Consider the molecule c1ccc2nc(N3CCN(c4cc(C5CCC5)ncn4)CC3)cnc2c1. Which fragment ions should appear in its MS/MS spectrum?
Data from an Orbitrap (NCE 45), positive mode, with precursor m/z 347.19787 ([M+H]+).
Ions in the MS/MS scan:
148.08675 460 C8H10N3+
172.08681 138 C10H10N3+
176.11816 112 C10H14N3+
198.10237 999 C12H12N3+
199.09778 56 C11H11N4+
319.16635 345 C18H19N6+
347.19733 144 C20H23N6+
